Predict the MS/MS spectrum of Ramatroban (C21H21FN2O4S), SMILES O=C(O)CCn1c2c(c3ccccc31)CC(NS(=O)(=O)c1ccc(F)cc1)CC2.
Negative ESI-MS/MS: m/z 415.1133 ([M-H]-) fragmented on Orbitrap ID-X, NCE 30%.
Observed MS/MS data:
174.0026 98 C6H5FNO2S-
269.0809 8
325.0158 39
343.0909 100
415.1120 15 C21H20FN2O4S-
